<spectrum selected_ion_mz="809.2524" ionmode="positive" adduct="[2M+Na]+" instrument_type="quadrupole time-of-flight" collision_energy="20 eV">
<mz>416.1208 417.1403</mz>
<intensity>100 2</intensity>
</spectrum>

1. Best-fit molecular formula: C19H18F3N3O3
